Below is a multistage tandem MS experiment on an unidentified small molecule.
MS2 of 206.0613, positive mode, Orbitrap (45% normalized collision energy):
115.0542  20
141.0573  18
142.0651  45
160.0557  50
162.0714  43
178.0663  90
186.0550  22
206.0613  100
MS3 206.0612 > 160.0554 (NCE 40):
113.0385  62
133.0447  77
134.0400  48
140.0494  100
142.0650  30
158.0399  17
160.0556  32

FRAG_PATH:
C11H9FNO2+ -(CH2O2)-> C10H7FN+
Adduct	[M+H]+
Formula	C11H8FNO2
Smiles	Cc1cc(F)c2ncc(C(=O)O)cc2c1
